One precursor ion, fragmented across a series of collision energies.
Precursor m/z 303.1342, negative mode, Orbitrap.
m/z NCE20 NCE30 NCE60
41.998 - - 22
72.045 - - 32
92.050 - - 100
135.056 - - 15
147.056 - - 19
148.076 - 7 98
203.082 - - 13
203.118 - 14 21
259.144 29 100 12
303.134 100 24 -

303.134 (C16H19N2O4-) rules the low-energy spectrum, and 92.050 (C6H6N-) rules the high-energy one.
{"adduct": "[M-H]-", "formula": "C16H20N2O4", "smiles": "c1ccc(NC(=O)CC)cc1C(=O)N1CCCC(C(=O)O)C1"}
